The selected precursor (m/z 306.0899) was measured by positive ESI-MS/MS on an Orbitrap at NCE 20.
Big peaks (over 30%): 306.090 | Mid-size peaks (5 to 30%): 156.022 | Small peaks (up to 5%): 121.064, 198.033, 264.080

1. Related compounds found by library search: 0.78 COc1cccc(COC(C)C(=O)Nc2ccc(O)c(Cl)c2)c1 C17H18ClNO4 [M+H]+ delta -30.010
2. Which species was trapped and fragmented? [M+H]+
3. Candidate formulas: C13H17ClFNO4 (-1.3 ppm), C16H16ClNO3 (+2.5 ppm), C14H15N3O3S (-2.6 ppm), C8H14F3N3O6 (-2.8 ppm), C14H12F5NO (-4.2 ppm); 25 CHNOPSFCl formulas within 5 ppm
4. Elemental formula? C14H15N3O3S
5. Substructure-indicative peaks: 121.064 = methoxybenzyl
6. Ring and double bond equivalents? 9
7. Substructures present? ketone; methoxy; thioether; benzene ring
8. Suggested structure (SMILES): COc1ccc(Cc2n[nH]c(SCC(C)=O)nc2=O)cc1
